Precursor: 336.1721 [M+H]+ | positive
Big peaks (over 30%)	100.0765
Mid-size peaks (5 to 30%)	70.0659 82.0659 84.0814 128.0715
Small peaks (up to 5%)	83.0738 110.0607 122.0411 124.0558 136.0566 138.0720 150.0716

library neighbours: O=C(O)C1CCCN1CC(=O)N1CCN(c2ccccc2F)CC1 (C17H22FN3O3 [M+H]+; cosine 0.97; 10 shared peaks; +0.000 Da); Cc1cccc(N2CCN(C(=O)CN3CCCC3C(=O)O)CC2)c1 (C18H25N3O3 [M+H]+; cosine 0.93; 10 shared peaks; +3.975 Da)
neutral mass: 335.1645
formula: C17H22FN3O3
rdbe: 8
smiles: O=C(O)C1CCCN1CC(=O)N1CCN(c2ccc(F)cc2)CC1
instrument: Bruker timsTOF Pro 2
collision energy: 60 eV
ccs: 185.6
